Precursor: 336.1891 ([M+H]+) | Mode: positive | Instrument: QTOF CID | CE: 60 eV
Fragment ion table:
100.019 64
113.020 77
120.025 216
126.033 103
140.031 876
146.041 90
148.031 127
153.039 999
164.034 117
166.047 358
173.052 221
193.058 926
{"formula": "C18H23F2N3O", "smiles": "CCC1(CO)CCN(Cc2ccn(-c3c(F)cccc3F)n2)CC1"}
